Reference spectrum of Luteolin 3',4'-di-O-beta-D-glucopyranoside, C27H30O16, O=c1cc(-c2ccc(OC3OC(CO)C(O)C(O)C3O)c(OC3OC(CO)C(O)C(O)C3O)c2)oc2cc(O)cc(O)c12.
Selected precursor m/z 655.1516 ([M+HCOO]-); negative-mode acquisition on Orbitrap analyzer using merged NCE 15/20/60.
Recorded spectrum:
[151.0032,3] [C7H3O4-], [284.0312,5] [C15H8O6-], [285.0389,100] [C15H9O6-], [447.0912,33] [C21H19O11-]
